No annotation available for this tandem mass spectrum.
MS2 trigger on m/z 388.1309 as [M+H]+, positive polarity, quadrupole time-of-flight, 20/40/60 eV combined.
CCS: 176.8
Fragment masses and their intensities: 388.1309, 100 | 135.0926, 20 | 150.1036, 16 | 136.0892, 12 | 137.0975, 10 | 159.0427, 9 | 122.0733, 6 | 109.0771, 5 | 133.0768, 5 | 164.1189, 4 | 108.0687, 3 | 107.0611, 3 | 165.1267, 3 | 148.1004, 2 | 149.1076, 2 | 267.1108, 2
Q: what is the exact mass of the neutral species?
387.1228
What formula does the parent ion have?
C17H21F3N3O2S+
List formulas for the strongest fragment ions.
159.0427 C8H6F3+; 108.0687 C6H8N2+
Determine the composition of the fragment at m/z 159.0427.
C8H6F3+
Which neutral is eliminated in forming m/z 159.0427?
C9H15N3O2S
Assigned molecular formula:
C17H20F3N3O2S
What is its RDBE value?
8
Present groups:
sulfonamide; benzene ring; pyrazole; trifluoromethyl
Putative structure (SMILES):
CN(C1CCCc2c1cnn2C)S(=O)(=O)Cc1cccc(C(F)(F)F)c1
